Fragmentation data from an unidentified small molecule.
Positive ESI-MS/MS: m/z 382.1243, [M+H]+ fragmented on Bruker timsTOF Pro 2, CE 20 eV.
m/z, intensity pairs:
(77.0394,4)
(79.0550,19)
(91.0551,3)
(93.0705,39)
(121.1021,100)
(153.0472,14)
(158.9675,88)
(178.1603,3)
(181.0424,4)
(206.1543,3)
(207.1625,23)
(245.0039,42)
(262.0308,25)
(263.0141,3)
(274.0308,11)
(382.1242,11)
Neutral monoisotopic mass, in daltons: 381.1165. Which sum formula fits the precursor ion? C19H25ClNO3S+. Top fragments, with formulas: 262.0308 C10H13ClNO3S+; 245.0039 C10H10ClO3S+; 158.9675 C6H4ClOS+; 121.1021 C9H13+; 93.0705 C7H9+. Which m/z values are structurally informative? 77.0394 = phenyl. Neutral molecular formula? C19H24ClNO3S. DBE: 8. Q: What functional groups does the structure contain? amide; sulfone; benzene ring; aryl chloride. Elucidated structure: CC(C)(C(=O)N1CC2(CCC2)C1C1CC1)S(=O)(=O)c1ccc(Cl)cc1.
